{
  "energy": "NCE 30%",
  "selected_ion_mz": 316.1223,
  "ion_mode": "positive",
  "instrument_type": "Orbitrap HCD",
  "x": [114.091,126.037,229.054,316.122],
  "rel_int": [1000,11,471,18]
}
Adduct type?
[M+H]+
Formulas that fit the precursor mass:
C14H19ClFN3O2 (+0.1 ppm), C15H17N5OS (-1.1 ppm), C9H20Cl2FN7 (+2.8 ppm), C11H20ClF2N3O3 (-3.5 ppm); 19 CHNOPSFCl formulas within 5 ppm
What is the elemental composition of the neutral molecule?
C15H17N5OS
Give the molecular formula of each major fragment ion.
229.054 C11H9N4S+; 114.091 C6H12NO+
What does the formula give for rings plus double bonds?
10
What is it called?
3-[(2-morpholin-4-ylethyl)thio]-5H-[1,2,4]triazino[5,6-b]indole
Translate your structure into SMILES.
c1ccc2c(c1)[nH]c1nc(SCCN3CCOCC3)nnc12
